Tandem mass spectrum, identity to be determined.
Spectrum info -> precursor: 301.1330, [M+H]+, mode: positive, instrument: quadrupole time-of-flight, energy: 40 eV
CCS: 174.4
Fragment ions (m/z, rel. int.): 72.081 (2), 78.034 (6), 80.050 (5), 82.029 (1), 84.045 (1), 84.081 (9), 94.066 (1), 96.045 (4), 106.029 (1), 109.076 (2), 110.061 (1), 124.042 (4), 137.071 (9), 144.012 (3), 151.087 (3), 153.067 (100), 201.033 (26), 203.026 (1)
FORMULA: C12H20N4O3S
SMILES: n1(C)cc(S(=O)(=O)N2CC(N(C)C)C2)cc1C(=O)NC
NAME: 4-{[3-(dimethylamino)azetidin-1-yl]sulfonyl}-N,1-dimethyl-1H-pyrrole-2-carboxamide
